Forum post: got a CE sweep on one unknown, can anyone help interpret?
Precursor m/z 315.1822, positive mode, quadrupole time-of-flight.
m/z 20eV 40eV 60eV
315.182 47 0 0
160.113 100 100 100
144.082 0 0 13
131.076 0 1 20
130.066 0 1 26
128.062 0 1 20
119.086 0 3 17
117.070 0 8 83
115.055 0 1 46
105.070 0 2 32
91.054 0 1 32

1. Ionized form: [M+H]+
2. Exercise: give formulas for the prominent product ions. 160.113 C11H14N+; 144.082 C10H10N+; 130.066 C9H8N+; 128.062 C10H8+; 119.086 C9H11+; 117.070 C9H9+; 115.055 C9H7+; 105.070 C8H9+
3. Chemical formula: C17H22N4O2
4. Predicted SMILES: n1c(C)noc1C(C)NC(=O)C(C)N1CCc2ccccc2C1
5. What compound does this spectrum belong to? N-[1-(3-methyl-1,2,4-oxadiazol-5-yl)ethyl]-2-(1,2,3,4-tetrahydroisoquinolin-2-yl)propanamide
